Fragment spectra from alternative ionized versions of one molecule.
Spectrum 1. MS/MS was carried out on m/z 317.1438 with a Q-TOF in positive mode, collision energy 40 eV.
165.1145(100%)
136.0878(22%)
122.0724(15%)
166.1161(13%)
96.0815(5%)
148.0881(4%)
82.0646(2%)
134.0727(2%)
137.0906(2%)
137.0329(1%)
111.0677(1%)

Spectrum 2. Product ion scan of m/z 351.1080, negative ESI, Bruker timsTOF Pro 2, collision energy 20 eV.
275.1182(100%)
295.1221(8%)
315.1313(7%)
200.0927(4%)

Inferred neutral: 316.1365 from 317.1438 as [M+H]+, 316.1386 from 351.1080 as [M+Cl]-
FORMULA	C11H15F3N8
FRAGMENTS	from the [M+H]+ precursor, 165.1145 C8H13N4+; 148.0881 C8H10N3+; 136.0878 C7H10N3+; 122.0724 C6H8N3+; 96.0815 C6H10N+
SMILES	C1CCCN(Cc2nnnn2CC(F)(F)F)C1c1nc[nH]n1
